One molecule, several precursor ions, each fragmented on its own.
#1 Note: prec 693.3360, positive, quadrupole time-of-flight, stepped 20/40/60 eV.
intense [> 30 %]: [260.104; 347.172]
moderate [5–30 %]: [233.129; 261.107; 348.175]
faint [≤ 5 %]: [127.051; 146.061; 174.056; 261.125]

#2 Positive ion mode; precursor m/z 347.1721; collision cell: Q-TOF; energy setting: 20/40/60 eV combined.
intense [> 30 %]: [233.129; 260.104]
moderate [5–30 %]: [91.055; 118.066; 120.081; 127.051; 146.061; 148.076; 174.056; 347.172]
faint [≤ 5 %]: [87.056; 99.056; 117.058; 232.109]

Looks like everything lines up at 346.1644 from 693.3360 as [2M+H]+, 346.1648 from 347.1721 as [M+H]+ neutral.
Q: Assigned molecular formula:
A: C17H22N4O4
Q: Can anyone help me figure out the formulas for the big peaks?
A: from the [M+H]+ precursor, 260.104 C13H14N3O3+; 233.129 C13H17N2O2+; 146.061 C9H8NO+; 127.051 C5H7N2O2+; 118.066 C8H8N+
Q: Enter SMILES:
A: Cc1ccc(C(=O)N2CCOCC2)cc1NCC(=O)N1CCNC1=O
Q: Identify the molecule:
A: 1-(2-{[2-methyl-5-(morpholine-4-carbonyl)phenyl]amino}acetyl)imidazolidin-2-one
